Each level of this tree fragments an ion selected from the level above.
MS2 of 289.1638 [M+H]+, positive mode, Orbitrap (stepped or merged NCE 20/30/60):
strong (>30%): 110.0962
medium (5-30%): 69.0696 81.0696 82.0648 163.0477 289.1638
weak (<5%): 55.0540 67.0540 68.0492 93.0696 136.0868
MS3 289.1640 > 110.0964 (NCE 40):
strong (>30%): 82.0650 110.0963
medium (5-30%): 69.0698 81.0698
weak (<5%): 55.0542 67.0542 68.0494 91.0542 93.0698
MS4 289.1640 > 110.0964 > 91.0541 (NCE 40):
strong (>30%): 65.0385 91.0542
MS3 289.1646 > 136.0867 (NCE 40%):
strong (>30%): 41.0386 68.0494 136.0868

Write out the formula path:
C13H20F3N4+ -(C6H8F3N3)-> C7H12N+ -(H5N)-> C7H7+
C13H20F3N4+ -(C6H10F3N)-> C7H10N3+
Question: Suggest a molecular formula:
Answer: C13H19F3N4
Question: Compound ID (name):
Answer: N-{[1-methyl-3-(trifluoromethyl)-1H-pyrazol-5-yl]methyl}-5-azaspiro[3.4]octan-8-amine
Question: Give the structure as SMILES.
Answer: C(F)(F)(F)c1cc(CNC2CCNC23CCC3)n(C)n1
